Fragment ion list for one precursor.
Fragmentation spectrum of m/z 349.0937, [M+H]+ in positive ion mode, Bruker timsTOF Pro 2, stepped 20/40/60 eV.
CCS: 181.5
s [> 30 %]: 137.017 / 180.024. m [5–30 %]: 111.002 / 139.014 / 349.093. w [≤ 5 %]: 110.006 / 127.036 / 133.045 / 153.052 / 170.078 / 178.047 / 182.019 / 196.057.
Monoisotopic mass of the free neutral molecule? 348.0856. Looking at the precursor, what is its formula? C16H15F2N4OS+. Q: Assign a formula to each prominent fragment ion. 180.024 C7H6N3OS+, 170.078 C9H10F2N+. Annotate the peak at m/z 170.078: C9H10F2N+. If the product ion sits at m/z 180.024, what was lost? C9H9F2N. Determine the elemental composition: C16H14F2N4OS. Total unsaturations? 11. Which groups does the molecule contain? urea; benzene ring; imidazole; thiazole; aryl fluoride. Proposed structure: O=C(NCc1cn2ccsc2n1)N1CCc2c(F)cc(F)cc2C1. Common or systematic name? 5,7-difluoro-N-({imidazo[2,1-b][1,3]thiazol-6-yl}methyl)-1,2,3,4-tetrahydroisoquinoline-2-carboxamide.
